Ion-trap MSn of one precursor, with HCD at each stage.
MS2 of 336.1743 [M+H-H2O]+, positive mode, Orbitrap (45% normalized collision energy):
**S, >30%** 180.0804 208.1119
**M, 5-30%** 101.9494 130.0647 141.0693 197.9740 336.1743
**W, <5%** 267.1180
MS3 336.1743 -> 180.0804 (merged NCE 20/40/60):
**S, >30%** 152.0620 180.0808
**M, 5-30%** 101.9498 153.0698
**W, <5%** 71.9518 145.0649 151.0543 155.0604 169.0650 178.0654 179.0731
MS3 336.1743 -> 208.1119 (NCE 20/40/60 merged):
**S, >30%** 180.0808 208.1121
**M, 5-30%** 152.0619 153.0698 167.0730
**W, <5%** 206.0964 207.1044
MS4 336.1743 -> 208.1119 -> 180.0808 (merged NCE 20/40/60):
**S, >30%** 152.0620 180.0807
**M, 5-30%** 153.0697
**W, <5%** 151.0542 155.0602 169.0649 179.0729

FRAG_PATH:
C25H22N+ -(C12H12)-> C13H10N+
C25H22N+ -(C10H8)-> C15H14N+ -(C2H4)-> C13H10N+
FORMULA	C25H23NO
SMILES	c1ccc2ccc(C(O)(c3ccc4ccccc4c3)C3CCCN3)cc2c1
NAME	(R)-DI-2-NAPHTHYLPROLINOL
